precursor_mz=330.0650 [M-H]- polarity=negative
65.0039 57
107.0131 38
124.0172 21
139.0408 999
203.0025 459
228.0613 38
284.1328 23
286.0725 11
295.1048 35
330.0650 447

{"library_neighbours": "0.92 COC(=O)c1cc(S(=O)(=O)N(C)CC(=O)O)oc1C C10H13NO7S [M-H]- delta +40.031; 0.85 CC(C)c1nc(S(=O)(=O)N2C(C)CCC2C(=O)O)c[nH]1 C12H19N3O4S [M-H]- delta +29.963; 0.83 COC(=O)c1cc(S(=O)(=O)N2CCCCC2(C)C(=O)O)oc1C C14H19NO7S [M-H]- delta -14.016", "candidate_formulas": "C13H17NO7S (-0.9 ppm), C14H13N5O3S (-4.9 ppm), C12H18ClN5S2 (+9.2 ppm), C16H13NO7 (+9.3 ppm), C11H11F6N3O2 (-9.9 ppm); 74 CHNOPSFCl formulas within 10 ppm", "formula": "C13H17NO7S", "smiles": "COC(=O)c1cc(S(=O)(=O)N2CCCCC2C(=O)O)oc1C", "instrument": "Bruker timsTOF Pro 2", "collision_energy": "20/40/60 eV combined", "ccs": "180.3"}
